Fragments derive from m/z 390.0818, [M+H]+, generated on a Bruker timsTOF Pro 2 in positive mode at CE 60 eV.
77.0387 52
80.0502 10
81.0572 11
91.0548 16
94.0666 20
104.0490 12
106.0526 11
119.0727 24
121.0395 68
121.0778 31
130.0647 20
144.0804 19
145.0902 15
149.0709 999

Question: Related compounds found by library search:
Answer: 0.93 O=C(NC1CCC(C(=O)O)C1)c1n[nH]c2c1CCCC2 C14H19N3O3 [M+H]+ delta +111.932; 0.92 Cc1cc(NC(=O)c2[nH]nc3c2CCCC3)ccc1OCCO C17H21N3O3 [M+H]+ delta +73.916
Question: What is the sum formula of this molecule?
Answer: C18H20BrN3O2
Question: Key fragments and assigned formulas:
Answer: 149.0709 C8H9N2O+; 121.0778 C7H9N2+; 121.0395 C6H5N2O+; 77.0387 C6H5+
Question: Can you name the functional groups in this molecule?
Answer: amide, benzene ring, morpholine, pyrazole, aryl bromide
Question: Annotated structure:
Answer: O=C(c1[nH]nc2c1CCCC2)N1CCOC(c2cccc(Br)c2)C1
Question: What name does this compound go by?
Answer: 3-[2-(3-bromophenyl)morpholine-4-carbonyl]-4,5,6,7-tetrahydro-2H-indazole
